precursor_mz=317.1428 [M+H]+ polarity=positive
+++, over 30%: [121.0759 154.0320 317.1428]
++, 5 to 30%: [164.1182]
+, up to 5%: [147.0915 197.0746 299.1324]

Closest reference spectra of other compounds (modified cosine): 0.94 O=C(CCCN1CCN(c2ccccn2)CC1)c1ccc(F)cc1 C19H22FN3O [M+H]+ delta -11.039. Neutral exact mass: 316.1358. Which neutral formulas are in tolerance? C16H20N4OS (-0.8 ppm), C14H22FN2O3P (+1.0 ppm), C8H24N6O3S2 (+1.2 ppm), C15H24O5S (+3.4 ppm), C11H24O10 (-4.5 ppm); 22 CHNOPSFCl formulas within 5 ppm. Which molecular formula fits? C16H20N4OS. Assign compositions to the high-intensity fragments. 299.1324 C16H19N4S+, 164.1182 C9H14N3+, 154.0320 C7H8NOS+, 121.0759 C7H9N2+. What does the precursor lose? H2O (water) to 299.1324. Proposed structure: O=C(NCCN1CCN(c2ccccn2)CC1)c1cccs1. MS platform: Orbitrap ID-X. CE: 20% (normalized).
